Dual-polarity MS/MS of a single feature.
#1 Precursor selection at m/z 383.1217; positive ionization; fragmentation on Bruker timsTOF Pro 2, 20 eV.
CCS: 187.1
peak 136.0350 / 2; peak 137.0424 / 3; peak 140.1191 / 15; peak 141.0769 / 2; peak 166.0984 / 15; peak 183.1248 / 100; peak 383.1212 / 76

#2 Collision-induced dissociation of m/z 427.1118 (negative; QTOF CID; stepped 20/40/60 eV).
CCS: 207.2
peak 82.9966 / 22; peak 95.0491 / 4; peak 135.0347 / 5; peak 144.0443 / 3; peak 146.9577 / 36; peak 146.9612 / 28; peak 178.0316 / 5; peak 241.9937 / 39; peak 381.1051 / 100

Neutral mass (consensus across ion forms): 382.1144 from 383.1217 as [M+H]+; 382.1136 from 427.1118 as [M+HCOO]-
Question: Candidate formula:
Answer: C16H22N4O3S2
Question: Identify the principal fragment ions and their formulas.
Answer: from the [M+HCOO]- precursor, 381.1051 C16H21N4O3S2-, 241.9937 C9H8NO3S2-, 178.0316 C9H8NOS-, 146.9577 C4H3O2S2-, 82.9966 C4H3S-
Question: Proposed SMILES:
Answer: Cc1cc(NC(=O)NC2CC(C)S(=O)(=O)c3sccc32)nn1C(C)C
